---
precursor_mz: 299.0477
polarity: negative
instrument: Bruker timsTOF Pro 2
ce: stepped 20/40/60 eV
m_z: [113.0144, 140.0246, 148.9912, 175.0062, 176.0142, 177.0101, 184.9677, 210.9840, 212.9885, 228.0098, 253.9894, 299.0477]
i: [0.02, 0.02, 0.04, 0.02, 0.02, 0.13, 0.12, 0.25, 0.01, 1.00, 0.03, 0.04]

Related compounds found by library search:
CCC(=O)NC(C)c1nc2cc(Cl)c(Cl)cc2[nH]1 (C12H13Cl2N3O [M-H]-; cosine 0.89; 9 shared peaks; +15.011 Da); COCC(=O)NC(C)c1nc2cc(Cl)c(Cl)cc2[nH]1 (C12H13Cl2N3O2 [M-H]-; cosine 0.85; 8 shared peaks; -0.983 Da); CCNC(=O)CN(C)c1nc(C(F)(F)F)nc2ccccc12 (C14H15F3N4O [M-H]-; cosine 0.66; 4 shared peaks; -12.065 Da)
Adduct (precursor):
[M-H]-
Formula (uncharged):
C12H14Cl2N4O
So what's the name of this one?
1-[1-(5,6-dichloro-1H-1,3-benzodiazol-2-yl)ethyl]-3-ethylurea
Best-matching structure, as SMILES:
CCNC(=O)NC(C)c1nc2cc(Cl)c(Cl)cc2[nH]1
